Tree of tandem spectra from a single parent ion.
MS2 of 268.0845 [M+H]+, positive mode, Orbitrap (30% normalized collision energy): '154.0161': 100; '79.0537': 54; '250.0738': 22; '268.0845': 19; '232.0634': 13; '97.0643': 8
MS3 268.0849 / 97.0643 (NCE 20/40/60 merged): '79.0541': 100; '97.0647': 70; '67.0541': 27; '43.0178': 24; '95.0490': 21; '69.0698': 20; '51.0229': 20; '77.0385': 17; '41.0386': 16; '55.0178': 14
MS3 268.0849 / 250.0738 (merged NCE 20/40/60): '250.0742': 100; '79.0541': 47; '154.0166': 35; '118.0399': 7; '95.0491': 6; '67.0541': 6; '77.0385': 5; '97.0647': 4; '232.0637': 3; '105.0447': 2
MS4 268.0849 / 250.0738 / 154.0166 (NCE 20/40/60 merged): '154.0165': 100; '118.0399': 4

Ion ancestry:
C12H15ClN3O2+, minus C6H6ClN3O gives C6H9O+
C12H15ClN3O2+, minus H2O gives C12H13ClN3O+, minus C6H8O gives C6H5ClN3+
{"formula": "C12H14ClN3O2", "smiles": "OCC1CC(n2ccc3c(Cl)ncnc32)CC1O"}
